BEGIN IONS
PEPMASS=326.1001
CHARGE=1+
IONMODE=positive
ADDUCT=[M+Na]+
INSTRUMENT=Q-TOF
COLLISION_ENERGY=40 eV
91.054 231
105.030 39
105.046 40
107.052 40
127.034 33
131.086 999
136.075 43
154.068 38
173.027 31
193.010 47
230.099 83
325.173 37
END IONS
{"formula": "C14H19F2NO2S", "fragments": "193.010 C5H8F2NaO2S+; 173.027 C8H8NNaS+; 131.086 C10H11+; 91.054 C7H7+", "diagnostic_ions": "91.054 = benzyl/tropylium", "rdbe": "5", "groups": "sulfonamide; benzene ring", "smiles": "C1(NS(=O)(=O)CCC(C)(F)F)CCCc2ccccc21"}
